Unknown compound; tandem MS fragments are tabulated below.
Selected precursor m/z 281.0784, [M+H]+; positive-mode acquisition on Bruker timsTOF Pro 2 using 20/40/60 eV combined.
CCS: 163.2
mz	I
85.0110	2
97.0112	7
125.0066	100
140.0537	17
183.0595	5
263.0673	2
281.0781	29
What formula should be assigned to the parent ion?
C13H17N2OS2+
Which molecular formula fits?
C13H16N2OS2
Give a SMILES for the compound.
CCc1nc(CCNC(=O)c2ccc(C)s2)cs1
What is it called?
N-[2-(2-ethyl-1,3-thiazol-4-yl)ethyl]-5-methylthiophene-2-carboxamide
